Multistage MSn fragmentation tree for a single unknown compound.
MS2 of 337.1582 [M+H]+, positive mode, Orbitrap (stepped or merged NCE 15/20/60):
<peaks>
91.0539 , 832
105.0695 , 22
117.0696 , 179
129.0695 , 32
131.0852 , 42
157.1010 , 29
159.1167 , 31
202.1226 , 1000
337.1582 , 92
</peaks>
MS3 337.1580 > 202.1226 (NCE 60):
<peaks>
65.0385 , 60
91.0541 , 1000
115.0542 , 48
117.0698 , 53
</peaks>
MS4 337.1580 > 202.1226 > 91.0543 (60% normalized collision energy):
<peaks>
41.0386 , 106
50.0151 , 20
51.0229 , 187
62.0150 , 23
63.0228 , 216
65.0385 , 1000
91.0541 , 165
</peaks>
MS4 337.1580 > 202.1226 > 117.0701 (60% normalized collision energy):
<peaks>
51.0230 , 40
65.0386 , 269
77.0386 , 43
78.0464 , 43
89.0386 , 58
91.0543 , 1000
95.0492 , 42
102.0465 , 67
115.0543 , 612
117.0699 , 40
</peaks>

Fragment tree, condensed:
C17H25N2O3S+ -(C4H9NO2S)-> C13H16NO+ -(C6H9NO)-> C7H7+
C17H25N2O3S+ -(C4H9NO2S)-> C13H16NO+ -(C4H7NO)-> C9H9+
Question: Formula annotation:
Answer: C17H24N2O3S
Question: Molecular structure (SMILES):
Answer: O=C(NC1CCS(=O)(=O)C1)N1CCC(Cc2ccccc2)CC1
